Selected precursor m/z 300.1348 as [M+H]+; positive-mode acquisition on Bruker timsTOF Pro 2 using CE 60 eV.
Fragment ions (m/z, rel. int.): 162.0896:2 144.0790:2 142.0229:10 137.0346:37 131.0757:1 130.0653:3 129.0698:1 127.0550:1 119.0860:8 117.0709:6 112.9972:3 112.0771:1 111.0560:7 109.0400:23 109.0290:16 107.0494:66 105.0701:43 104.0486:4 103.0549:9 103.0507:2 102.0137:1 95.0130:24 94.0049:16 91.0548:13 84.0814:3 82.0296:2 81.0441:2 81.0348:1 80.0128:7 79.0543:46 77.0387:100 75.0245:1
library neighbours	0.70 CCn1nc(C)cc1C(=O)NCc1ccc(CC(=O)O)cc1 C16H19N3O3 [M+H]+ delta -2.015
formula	C16H17N3O3
fragments	137.0346 C6H5N2O2+, 109.0400 C5H5N2O+, 107.0494 C7H7O+, 105.0701 C8H9+, 95.0130 C5H3O2+, 91.0548 C7H7+, 79.0543 C6H7+, 77.0387 C6H5+
smiles	CC1CN(C(=O)c2ccc(=O)n(C)n2)Cc2ccccc2O1
name	2-methyl-6-(2-methyl-2,3,4,5-tetrahydro-1,4-benzoxazepine-4-carbonyl)-2,3-dihydropyridazin-3-one
